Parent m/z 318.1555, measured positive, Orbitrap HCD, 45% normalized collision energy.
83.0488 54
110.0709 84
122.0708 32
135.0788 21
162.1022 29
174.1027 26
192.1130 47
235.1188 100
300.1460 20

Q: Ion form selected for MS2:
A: [M+H]+
Q: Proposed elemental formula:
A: C15H19N5O3
Q: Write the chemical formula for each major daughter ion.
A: 235.1188 C11H15N4O2+; 192.1130 C10H14N3O+; 174.1027 C10H12N3+; 162.1022 C9H12N3+; 135.0788 C7H9N3+; 122.0708 C6H8N3+; 110.0709 C5H8N3+; 83.0488 C5H7O+
Q: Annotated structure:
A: Cc1nccc(NC2COCCC2NC(=O)c2cc(C)on2)n1
